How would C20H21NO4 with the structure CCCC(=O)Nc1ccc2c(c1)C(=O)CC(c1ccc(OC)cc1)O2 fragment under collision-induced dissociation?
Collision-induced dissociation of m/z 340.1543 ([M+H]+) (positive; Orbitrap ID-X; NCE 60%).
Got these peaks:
30-100%: 162.0549 [C9H8NO2+] 133.0646 [C9H9O+] 161.0597 [C10H9O2+]
5-30%: 108.0441 [C6H6NO+] 206.0814 [C11H12NO3+] 136.0392 [C7H6NO2+] 91.0539 [C7H7+] 118.0411 [C8H6O+]
